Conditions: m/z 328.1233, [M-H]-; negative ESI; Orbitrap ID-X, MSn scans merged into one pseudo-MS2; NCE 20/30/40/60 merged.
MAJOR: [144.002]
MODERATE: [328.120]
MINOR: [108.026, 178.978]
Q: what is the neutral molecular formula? C15H21ClFN3O2. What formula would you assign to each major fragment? 144.002 C6H4ClFN-. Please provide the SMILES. COCCN1CCC(CNC(=O)Nc2ccc(F)c(Cl)c2)C1.
